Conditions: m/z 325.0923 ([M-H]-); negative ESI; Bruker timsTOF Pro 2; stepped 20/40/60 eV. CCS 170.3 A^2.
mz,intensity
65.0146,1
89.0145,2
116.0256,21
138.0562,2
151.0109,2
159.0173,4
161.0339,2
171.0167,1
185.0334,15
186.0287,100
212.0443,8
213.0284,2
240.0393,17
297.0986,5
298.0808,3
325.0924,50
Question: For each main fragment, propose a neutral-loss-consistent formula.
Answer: 298.0808 C13H11F3N3O2-, 297.0986 C13H12F3N4O-, 240.0393 C10H5F3N3O-, 212.0443 C9H5F3N3-, 186.0287 C7H3F3N3-, 185.0334 C8H4F3N2-, 159.0173 C6H2F3N2-, 116.0256 C6H2N3-
Question: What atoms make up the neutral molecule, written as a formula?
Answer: C14H13F3N4O2
Question: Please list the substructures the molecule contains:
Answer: imide; nitrile; pyridine; trifluoromethyl
Question: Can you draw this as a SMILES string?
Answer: CC(C)N1C(=O)CC(Nc2nc(C(F)(F)F)ccc2C#N)C1=O
